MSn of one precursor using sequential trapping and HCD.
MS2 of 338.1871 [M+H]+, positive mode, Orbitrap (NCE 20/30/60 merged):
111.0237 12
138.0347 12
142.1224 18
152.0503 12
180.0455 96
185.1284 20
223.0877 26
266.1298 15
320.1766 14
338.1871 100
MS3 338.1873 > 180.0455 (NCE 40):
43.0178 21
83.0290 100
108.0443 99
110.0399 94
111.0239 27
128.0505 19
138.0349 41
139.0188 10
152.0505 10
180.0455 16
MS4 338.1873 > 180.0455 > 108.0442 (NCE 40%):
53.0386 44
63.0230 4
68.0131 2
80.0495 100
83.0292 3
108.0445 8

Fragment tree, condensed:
C17H25FN3O3+ -(C8H18N2O)-> C9H7FNO2+ -(C3HFO)-> C6H6NO+
{"formula": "C17H24FN3O3", "smiles": "CCC(CO)N1CCN(C(=O)c2cc(NC(C)=O)ccc2F)CC1"}
